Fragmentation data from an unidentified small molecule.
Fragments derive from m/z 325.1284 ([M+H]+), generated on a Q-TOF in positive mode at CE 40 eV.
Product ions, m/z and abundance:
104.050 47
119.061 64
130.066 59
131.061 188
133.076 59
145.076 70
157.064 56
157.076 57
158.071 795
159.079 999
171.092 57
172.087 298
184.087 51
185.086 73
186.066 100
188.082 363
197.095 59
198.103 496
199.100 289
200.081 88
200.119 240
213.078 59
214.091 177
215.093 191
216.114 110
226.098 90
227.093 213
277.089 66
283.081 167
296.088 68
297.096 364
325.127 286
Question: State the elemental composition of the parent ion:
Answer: C15H16F3N4O+
Question: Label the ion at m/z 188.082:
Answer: C10H10N3O+
Question: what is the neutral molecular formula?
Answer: C15H15F3N4O
Question: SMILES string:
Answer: N(CC(F)(F)F)(C(=O)c1cncc(-c2cnn(C)c2)c1)C1CC1
